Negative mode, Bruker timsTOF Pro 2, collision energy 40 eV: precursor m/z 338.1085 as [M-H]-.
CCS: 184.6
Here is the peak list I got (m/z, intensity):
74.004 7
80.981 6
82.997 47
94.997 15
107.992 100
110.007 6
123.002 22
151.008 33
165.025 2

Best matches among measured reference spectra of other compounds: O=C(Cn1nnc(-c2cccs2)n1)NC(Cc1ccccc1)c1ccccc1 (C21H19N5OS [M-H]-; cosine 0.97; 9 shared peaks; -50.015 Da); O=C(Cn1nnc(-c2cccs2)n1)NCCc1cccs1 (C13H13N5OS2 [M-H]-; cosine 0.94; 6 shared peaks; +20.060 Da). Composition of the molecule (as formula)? C17H17N5OS. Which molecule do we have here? N-(1,2,3,4-tetrahydronaphthalen-1-yl)-2-[5-(thiophen-2-yl)-2H-1,2,3,4-tetrazol-2-yl]acetamide. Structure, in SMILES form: n1nc(-c2cccs2)nn1CC(=O)NC1CCCc2ccccc21.
